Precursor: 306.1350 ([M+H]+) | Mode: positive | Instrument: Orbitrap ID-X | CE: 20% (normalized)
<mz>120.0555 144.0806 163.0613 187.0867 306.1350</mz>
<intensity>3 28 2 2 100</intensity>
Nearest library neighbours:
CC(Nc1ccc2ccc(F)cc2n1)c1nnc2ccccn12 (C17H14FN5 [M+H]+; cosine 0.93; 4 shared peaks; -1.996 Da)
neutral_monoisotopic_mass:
305.1277
What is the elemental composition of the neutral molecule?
C17H15N5O
What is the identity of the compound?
N-[2-(1H-indol-3-yl)ethyl]imidazo[1,2-b]pyridazine-6-carboxamide
Candidate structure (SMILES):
O=C(NCCc1c[nH]c2ccccc12)c1ccc2nccn2n1
